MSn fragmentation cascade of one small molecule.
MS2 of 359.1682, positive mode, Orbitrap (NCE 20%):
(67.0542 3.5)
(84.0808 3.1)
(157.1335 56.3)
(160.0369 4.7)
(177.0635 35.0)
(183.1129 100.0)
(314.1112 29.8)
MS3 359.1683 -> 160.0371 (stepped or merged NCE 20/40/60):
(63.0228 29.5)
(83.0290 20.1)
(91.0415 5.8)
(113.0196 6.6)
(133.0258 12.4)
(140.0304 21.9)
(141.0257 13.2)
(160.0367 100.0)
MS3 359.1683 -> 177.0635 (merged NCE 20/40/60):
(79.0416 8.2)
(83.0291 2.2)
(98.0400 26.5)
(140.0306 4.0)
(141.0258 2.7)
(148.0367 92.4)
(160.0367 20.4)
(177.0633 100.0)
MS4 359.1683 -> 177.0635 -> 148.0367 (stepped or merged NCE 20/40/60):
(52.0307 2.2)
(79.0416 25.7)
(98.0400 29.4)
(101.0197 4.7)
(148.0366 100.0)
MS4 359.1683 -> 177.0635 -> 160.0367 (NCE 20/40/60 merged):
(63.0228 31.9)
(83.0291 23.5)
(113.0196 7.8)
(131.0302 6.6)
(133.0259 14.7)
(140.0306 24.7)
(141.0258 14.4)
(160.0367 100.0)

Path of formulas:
C16H22F3N4O2+ -(C9H17N3O2)-> C7H5F3N+
C16H22F3N4O2+ -(C9H14N2O2)-> C7H8F3N2+ -(CH3N)-> C6H5F3N+
C16H22F3N4O2+ -(C9H14N2O2)-> C7H8F3N2+ -(H3N)-> C7H5F3N+
Adduct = [M+H]+
Formula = C16H21F3N4O2
Smiles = CCNC(=O)C1(CNC(=O)NCc2cnccc2C(F)(F)F)CCC1
